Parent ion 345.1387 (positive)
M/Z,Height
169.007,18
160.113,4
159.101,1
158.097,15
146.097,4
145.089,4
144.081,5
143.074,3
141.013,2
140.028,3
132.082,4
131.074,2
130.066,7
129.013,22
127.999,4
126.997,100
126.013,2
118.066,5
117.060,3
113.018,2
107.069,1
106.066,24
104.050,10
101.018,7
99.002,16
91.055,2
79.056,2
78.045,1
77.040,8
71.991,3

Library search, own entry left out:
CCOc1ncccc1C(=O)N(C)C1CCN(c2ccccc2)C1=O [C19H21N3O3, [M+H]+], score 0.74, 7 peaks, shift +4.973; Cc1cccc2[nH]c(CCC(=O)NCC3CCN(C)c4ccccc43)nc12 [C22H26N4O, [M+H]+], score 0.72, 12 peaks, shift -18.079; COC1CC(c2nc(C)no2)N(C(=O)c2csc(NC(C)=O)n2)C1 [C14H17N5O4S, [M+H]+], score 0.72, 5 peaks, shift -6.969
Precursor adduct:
[M+H]+
Candidate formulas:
C14H21FN4O3S (-1.2 ppm), C17H26ClO3P (+1.8 ppm), C17H20N4O2S (+2.1 ppm), C22H20N2S (-9.6 ppm), C13H16N10S (+9.9 ppm); 74 CHNOPSFCl formulas within 10 ppm
Give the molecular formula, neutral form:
C17H20N4O2S
Precursor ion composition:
C17H21N4O2S+
Any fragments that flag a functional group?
77.040 = phenyl
SMILES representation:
n1c(C(=O)NCC2CCN(c3ccccc3)C2)csc1NC(C)=O
Which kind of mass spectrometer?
Bruker timsTOF Pro 2
CE:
60 eV
Collision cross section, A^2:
184.1
